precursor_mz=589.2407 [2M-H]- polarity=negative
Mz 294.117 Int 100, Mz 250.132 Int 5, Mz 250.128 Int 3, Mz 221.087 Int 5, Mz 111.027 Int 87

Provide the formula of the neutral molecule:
C15H21NO3S
Which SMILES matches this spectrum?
N1(C(=O)c2sccc2CC)CCCC(CCC(=O)O)C1
Instrument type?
Bruker timsTOF Pro 2
CE:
60 eV
Collision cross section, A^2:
238.7
